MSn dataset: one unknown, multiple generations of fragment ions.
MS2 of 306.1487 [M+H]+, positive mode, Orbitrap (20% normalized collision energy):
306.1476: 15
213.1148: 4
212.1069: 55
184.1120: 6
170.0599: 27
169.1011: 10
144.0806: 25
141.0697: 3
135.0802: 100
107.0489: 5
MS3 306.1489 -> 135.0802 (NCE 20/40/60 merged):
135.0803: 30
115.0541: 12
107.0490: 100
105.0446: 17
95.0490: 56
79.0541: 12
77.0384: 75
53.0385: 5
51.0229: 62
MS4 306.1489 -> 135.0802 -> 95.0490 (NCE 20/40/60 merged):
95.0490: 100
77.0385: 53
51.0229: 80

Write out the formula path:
C20H20NO2+ -(C11H9NO)-> C9H11O+ -(C3H4)-> C6H7O+
1. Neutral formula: C20H19NO2
2. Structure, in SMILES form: CCC(Oc1ccccc1)C(=O)Nc1cccc2ccccc12
